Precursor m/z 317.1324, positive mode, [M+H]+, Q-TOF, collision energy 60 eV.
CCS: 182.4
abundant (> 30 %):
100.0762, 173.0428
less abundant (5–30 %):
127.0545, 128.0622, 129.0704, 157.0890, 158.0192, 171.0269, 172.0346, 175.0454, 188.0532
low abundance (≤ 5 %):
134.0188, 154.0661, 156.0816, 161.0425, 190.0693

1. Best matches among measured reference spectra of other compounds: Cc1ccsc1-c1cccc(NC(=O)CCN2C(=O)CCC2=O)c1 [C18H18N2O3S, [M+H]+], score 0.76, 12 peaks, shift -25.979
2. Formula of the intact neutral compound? C17H20N2O2S
3. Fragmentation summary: 173.0428 C11H9S+, 172.0346 C11H8S+, 171.0269 C11H7S+, 158.0192 C10H6S+, 100.0762 C5H10NO+
4. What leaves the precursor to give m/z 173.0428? C6H12N2O2
5. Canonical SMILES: CNC(=O)CCCC(=O)Nc1cccc(-c2sccc2C)c1
6. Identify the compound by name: N-methyl-N'-[3-(3-methylthiophen-2-yl)phenyl]pentanediamide
